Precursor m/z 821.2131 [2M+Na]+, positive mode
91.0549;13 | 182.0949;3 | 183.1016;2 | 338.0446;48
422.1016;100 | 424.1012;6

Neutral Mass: 399.1116
Formula: C19H20F3NO3S
Smiles: O=S(=O)(c1ccccc1C(F)(F)F)N(Cc1ccccc1)C(CO)C1CC1
Instrument: Bruker timsTOF Pro 2
Collision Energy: 60 eV
Ccs: 261.4
